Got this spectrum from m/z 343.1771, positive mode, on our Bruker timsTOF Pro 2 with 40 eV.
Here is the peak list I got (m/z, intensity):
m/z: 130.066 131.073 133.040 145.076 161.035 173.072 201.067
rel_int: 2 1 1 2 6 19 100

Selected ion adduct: [M+H]+. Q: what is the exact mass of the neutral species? 342.1692. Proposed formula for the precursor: C18H23N4O3+. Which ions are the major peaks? 201.067 C11H9N2O2+, 173.072 C10H9N2O+, 161.035 C8H5N2O2+. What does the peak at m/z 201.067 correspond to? C11H9N2O2+. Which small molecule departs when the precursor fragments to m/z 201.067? C7H14N2O. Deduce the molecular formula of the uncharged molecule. C18H22N4O3. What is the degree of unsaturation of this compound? 10. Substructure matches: amide; lactam; benzene ring; imidazole. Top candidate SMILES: c1c(C(=O)N2CCCN(CC)C(=O)C2)ccc2c1[nH]c(=O)n2C1CC1.
